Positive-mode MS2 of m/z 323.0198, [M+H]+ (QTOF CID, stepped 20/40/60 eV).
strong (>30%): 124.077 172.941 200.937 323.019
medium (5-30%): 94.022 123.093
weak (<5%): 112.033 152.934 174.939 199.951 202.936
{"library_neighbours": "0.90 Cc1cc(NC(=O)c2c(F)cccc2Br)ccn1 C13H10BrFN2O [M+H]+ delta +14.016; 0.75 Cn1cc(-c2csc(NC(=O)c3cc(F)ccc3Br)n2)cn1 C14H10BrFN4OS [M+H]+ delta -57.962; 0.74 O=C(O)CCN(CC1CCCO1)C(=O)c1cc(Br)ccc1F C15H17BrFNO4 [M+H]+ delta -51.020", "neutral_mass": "322.0117", "formula": "C14H12BrFN2O", "fragments": "200.937 C7H3BrFO+, 172.941 C6H3BrF+, 94.022 C6H3F+", "rdbe": "9", "groups": "amide; benzene ring; pyridine; aryl fluoride; aryl bromide", "smiles": "Cc1cc(NC(=O)c2cc(F)ccc2Br)cc(C)n1"}
